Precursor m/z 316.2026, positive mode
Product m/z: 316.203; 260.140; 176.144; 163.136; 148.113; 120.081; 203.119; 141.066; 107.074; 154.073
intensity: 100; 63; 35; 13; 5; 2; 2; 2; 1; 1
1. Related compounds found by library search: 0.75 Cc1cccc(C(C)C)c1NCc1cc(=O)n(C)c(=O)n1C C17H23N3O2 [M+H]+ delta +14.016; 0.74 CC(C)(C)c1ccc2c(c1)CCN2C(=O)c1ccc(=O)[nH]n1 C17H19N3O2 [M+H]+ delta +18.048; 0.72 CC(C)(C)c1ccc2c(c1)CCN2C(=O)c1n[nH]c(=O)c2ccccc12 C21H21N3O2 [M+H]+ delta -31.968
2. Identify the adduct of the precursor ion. [M+H]+
3. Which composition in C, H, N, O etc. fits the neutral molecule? C18H25N3O2
4. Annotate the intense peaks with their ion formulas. 260.140 C14H18N3O2+, 176.144 C12H18N+, 163.136 C11H17N+, 148.113 C10H14N+
5. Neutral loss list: C4H8 (butene) to 260.140
6. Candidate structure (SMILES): CN(Cc1cc(=O)n(C)c(=O)n1C)c1ccc(C(C)(C)C)cc1
7. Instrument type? Bruker timsTOF Pro 2
8. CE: 20 eV
9. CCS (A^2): 184.3
